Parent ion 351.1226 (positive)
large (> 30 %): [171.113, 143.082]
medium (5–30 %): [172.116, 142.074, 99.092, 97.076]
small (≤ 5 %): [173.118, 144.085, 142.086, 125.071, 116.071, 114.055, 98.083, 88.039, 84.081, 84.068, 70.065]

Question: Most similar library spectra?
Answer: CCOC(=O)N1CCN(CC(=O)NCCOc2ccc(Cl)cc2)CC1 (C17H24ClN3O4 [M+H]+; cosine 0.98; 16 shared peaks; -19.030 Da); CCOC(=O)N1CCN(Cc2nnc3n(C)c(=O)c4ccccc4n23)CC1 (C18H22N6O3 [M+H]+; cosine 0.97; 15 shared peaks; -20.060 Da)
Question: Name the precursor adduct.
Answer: [M+H]+
Question: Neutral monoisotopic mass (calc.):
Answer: 350.1146
Question: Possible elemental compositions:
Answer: C16H19ClN4O3 (+2.2 ppm), C14H21ClF2N4S (+2.8 ppm), C12H20F5N2O2P (-8.4 ppm); 101 CHNOPSFCl formulas within 10 ppm
Question: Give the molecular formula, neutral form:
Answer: C16H19ClN4O3
Question: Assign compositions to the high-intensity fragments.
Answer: 171.113 C8H15N2O2+, 143.082 C6H11N2O2+, 97.076 C5H9N2+
Question: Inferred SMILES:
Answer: CCOC(=O)N1CCN(Cc2nc3ccc(Cl)cc3c(=O)[nH]2)CC1
Question: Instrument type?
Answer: Bruker timsTOF Pro 2
Question: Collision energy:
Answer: 40 eV
Question: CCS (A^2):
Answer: 186.6
